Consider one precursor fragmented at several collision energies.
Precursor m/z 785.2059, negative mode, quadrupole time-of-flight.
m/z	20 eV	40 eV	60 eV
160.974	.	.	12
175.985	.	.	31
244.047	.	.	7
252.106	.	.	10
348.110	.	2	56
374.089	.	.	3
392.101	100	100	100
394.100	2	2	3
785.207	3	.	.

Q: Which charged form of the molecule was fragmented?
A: [2M-H]-
Q: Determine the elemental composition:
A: C19H23NO4S2
Q: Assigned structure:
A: Cc1ccsc1S(=O)(=O)N1CCC(C(CC(=O)O)c2ccccc2)CC1
